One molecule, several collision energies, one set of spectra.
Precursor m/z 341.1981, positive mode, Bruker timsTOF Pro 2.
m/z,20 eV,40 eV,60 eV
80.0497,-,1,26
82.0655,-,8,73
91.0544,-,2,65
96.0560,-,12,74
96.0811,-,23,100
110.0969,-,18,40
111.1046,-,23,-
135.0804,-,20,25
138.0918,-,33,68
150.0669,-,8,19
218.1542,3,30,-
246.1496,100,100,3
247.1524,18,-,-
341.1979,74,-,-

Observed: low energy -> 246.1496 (C15H20NO2+) base peak; high energy -> 96.0811 (C6H10N+) base peak.
Question: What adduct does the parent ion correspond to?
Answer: [M+H]+
Question: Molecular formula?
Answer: C19H24N4O2
Question: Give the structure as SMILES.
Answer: Cc1ccc(OCCN2CCC(C(=O)Nc3ncccn3)CC2)cc1
